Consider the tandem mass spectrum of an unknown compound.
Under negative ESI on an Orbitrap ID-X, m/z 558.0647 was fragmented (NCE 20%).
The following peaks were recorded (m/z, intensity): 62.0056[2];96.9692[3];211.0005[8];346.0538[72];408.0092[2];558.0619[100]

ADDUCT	[M-H]-
FORMULA	C15H23N5O14P2
NAME	Adenosine 5'-diphosphoribose
SMILES	Nc1ncnc2c1ncn2C1OC(COP(=O)(O)OP(=O)(O)OCC(O)C(O)C(O)C=O)C(O)C1O
MAIN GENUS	Phaseolus
